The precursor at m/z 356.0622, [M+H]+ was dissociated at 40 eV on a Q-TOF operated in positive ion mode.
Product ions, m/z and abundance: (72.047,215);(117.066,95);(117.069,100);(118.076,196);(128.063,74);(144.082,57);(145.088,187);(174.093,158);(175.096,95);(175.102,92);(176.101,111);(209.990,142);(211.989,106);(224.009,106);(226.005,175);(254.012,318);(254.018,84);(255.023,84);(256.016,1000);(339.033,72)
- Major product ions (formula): 175.102 C11H13NO+, 175.096 C6H13N3O3+, 174.093 C11H12NO+, 117.069 C9H9+, 117.066 C4H9N2O2+
- Suggest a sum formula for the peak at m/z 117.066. C4H9N2O2+
- The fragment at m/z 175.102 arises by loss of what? C3H6BrN2O2
- What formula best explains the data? C14H18BrN3O3
- Please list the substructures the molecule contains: amide; tertiary amine; urea; benzene ring; morpholine; aryl bromide
- Resolved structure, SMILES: O=C(N)NC(=O)CCN1CCOC(c2cccc(Br)c2)C1
